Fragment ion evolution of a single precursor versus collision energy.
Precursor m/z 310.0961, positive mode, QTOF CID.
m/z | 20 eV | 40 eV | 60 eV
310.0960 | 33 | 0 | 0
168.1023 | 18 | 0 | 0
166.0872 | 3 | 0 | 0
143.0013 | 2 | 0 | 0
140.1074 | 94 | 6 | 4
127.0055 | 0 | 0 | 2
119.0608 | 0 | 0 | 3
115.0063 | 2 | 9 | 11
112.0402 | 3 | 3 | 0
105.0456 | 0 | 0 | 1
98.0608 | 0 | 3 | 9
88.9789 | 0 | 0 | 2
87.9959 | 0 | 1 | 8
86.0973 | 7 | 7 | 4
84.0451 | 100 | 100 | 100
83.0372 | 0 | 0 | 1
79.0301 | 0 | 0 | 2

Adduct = [M+H]+
Formula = C14H16ClN3O3
Smiles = CC(C)CN1CC(c2nc(-c3ccc(Cl)o3)no2)CC1=O
Name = 4-[3-(5-chlorofuran-2-yl)-1,2,4-oxadiazol-5-yl]-1-(2-methylpropyl)pyrrolidin-2-one
